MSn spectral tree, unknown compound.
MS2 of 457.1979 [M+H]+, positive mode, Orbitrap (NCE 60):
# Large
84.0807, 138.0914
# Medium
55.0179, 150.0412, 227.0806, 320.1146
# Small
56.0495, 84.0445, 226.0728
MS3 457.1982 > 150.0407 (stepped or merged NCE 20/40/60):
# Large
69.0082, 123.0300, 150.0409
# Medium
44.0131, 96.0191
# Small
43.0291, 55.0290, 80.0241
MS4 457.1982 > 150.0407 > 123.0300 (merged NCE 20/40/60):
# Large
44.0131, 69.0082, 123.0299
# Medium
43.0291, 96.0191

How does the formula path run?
C25H25N6O3+ -(C20H21NO2)-> C5H4N5O+ -(CHN)-> C4H3N4O+
So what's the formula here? C25H24N6O3. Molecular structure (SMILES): C=CC(=O)N1CCCC(n2c(=O)n(-c3ccc(Oc4ccccc4)cc3)c3c(N)ncnc32)C1.
